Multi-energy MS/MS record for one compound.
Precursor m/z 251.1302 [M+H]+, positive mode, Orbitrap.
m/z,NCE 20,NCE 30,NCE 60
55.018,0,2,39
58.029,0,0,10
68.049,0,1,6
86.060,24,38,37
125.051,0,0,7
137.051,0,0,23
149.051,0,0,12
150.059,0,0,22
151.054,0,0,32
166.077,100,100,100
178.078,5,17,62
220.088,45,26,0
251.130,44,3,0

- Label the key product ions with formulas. 220.088 C11H11FN3O+, 178.078 C9H9FN3+, 166.077 C8H9FN3+, 150.059 C8H7FN2+, 149.051 C8H6FN2+, 137.051 C7H6FN2+, 86.060 C4H8NO+, 58.029 C2H4NO+
- What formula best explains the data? C12H15FN4O
- Write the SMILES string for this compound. c1(NCCC(=O)NC)nc2ccc(F)cc2n1C
